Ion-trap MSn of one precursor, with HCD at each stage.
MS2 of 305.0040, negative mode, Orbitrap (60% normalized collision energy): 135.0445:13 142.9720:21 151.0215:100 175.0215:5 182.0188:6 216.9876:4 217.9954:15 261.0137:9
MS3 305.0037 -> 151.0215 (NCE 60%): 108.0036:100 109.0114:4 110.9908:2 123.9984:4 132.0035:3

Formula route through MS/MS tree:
C15H10ClO3S- -(C7H3ClO2)-> C8H7OS-
Adduct: [M-H]-
Formula: C15H11ClO3S
Smiles: CC(=O)c1ccc(Sc2ccc(Cl)cc2C(=O)O)cc1
Name: 2-[(4-acetylphenyl)sulfanyl]-5-chlorobenzoic acid
